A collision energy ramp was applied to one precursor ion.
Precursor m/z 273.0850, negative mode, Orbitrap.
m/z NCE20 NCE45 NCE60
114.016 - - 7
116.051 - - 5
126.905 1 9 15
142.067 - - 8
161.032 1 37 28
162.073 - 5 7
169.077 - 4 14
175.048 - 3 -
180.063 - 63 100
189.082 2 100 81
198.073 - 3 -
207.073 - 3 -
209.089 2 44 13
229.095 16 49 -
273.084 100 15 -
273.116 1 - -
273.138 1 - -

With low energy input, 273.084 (C12H12F3N2O2-) is the prominent product ion; with high energy input, 180.063 (C10H8F2N-) is.
ADDUCT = [M-H]-
FORMULA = C12H13F3N2O2
SMILES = O=C(O)C1CCN(c2ccc(C(F)(F)F)cn2)CC1
